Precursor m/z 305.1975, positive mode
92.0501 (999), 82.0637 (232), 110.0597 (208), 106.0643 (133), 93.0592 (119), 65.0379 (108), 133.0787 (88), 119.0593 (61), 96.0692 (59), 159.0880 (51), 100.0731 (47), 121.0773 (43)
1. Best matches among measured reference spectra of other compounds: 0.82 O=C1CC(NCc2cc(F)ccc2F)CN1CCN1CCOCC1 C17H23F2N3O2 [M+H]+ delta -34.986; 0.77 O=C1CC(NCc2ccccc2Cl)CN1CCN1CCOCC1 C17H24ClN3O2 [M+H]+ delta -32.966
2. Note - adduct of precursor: [M+H]+
3. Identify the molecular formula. C16H24N4O2
4. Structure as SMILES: O=C1CC(NCc2cccnc2)CN1CCN1CCOCC1
5. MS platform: Bruker timsTOF Pro 2
6. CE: 60 eV
7. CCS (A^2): 166.0
